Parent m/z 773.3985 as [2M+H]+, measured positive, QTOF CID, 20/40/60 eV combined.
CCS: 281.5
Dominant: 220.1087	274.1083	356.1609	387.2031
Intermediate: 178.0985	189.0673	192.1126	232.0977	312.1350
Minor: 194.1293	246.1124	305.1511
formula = C20H26N4O4
fragments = 387.2031 C20H27N4O4+; 356.1609 C19H22N3O4+; 312.1350 C17H18N3O3+; 232.0977 C13H14NO3+; 220.1087 C11H14N3O2+
groups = amide; lactam; methoxy; benzene ring; pyrazole
smiles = CCOc1ccc(NC(=O)C2CCC(=O)N(C)C2c2cnn(C)c2)cc1OC
